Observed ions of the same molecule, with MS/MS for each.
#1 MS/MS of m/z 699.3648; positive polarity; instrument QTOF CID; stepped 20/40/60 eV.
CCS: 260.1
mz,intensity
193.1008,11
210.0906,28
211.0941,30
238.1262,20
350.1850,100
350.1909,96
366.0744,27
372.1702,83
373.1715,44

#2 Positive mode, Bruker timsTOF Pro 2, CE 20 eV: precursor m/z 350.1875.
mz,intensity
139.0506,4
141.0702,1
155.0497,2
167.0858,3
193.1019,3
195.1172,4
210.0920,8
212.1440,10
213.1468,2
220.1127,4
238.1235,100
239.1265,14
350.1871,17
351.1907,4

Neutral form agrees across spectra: 349.1788 from 699.3648 as [2M+H]+, 349.1802 from 350.1875 as [M+H]+.
formula: C21H23N3O2
fragments: from the [2M+H]+ precursor, 350.1850 C21H24N3O2+, 210.0906 C14H12NO+, 193.1008 C15H13+
smiles: Cc1cc(CNC(=O)N2CCC(c3cccc4ccccc34)CC2)no1
